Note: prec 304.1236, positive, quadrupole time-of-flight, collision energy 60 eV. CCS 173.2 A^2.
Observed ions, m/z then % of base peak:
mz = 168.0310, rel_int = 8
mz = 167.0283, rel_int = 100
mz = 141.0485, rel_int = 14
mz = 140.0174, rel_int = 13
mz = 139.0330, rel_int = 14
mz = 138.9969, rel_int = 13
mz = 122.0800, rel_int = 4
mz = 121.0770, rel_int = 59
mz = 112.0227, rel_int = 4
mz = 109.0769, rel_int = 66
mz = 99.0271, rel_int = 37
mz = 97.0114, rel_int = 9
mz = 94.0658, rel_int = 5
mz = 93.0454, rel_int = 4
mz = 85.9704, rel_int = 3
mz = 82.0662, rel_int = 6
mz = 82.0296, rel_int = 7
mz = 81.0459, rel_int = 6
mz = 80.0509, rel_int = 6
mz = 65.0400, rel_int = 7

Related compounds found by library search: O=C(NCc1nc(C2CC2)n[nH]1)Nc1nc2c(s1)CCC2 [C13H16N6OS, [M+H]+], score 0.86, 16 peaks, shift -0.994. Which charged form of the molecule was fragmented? [M+H]+. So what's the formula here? C14H17N5OS. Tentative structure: C1CCc2nc(NC(=O)NCCc3ncc(C)cn3)sc21. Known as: 3-{4H,5H,6H-cyclopenta[d][1,3]thiazol-2-yl}-1-[2-(5-methylpyrimidin-2-yl)ethyl]urea.
